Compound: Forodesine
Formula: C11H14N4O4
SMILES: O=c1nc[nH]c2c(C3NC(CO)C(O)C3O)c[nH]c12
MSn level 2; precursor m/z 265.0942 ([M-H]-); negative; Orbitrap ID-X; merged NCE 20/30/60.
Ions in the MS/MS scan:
m/z|интенсивность|отнесение
78.034|3|C5H4N-
91.030|5|
103.030|2|
104.037|5|
105.045|53|
118.041|4|C6H4N3-
133.040|24|C7H5N2O-
134.035|4|C6H4N3O-
146.035|7|C7H4N3O-
147.043|2|C7H5N3O-
148.051|3|C7H6N3O-
161.046|3|C7H5N4O-
176.046|100|C8H6N3O2-
265.093|92|C11H13N4O4-
